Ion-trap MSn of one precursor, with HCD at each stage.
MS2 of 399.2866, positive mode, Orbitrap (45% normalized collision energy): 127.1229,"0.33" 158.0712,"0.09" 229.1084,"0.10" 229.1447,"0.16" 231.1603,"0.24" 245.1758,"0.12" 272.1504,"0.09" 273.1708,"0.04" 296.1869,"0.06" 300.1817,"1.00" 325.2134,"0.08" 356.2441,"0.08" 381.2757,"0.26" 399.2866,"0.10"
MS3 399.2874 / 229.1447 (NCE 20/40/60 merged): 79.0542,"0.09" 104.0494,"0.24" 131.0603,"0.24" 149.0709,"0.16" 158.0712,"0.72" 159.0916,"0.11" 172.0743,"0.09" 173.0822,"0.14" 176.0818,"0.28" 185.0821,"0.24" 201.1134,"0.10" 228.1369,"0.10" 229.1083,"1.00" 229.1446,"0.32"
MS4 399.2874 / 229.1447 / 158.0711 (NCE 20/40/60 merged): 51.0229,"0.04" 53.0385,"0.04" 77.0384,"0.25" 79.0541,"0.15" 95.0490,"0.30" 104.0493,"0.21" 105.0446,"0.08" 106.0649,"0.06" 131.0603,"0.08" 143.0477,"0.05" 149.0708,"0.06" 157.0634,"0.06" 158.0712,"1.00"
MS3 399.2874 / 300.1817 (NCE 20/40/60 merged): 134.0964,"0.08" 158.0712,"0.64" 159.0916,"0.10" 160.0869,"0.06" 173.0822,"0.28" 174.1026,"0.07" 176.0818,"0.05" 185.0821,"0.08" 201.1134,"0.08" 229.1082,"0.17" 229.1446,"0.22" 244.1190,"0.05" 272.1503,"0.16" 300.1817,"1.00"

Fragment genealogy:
C22H35N6O+, minus C9H18N2O gives C13H17N4+, minus C4H9N gives C9H8N3+
C22H35N6O+, minus C6H13N gives C16H22N5O+
Q: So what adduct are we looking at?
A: [M+H]+
Q: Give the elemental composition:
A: C22H34N6O
Q: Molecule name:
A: N,N-DIETHYL-5,7-DIMETHYL-2-[4-(2-METHYLPROPYL)PIPERAZINE-1-CARBONYL]PYRIDO[2,3-D]PYRIMIDIN-4-AMINE
Q: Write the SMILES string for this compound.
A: CCN(CC)c1nc(C(=O)N2CCN(CC(C)C)CC2)nc2nc(C)cc(C)c12
